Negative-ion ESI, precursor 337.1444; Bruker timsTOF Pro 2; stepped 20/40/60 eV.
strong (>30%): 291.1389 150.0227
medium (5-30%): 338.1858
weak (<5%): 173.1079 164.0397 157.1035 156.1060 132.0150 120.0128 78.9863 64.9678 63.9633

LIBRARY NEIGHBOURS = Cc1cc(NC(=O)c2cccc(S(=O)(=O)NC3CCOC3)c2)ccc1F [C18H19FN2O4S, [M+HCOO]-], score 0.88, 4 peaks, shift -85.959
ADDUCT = [M+HCOO]-
CANDIDATE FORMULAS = C11H22FN4O2P (-0.8 ppm), C12H24N2O4S (+1.8 ppm), C14H25ClO4 (+7.1 ppm); 24 CHNOPSFCl formulas within 10 ppm
FORMULA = C12H24N2O4S
SMILES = C(=O)(CCC(C)C)NCCS(=O)(=O)N1CCOCC1
NAME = 4-methyl-N-[2-(morpholine-4-sulfonyl)ethyl]pentanamide
